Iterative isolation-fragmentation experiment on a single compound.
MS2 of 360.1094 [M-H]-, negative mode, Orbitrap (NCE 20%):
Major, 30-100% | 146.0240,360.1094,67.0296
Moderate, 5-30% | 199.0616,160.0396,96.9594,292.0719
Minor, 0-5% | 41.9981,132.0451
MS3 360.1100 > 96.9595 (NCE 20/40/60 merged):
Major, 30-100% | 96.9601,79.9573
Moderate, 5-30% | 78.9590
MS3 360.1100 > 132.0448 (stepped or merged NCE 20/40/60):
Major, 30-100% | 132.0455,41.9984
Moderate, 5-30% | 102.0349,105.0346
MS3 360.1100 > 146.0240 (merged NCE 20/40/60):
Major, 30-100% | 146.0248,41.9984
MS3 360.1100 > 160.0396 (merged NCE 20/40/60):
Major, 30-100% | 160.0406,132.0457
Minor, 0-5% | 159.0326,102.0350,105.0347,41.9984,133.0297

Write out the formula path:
C19H14N5O3- -(C11H8N4O2)-> C8H6NO-
C19H14N5O3- -(C11H10N4O)-> C8H4NO2-
C19H14N5O3- -(C10H8N4O)-> C9H6NO2-
Q: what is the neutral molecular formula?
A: C19H15N5O3
Q: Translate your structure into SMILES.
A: O=C(CN1C(=O)c2ccccc2C1=O)NCc1cccnc1-n1ccnc1
